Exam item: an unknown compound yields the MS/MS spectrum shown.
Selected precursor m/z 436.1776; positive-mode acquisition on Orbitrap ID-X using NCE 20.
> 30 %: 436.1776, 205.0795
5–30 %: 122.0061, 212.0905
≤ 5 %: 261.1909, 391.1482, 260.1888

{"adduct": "[M+H]+", "formula": "C21H24F3N5S", "smiles": "N#Cc1ccc(CN2CCC(N3CCN(c4cccc(C(F)(F)F)n4)CC3)CC2)s1", "name": "5-[(4-{4-[6-(trifluoromethyl)pyridin-2-yl]piperazin-1-yl}piperidin-1-yl)methyl]thiophene-2-carbonitrile"}
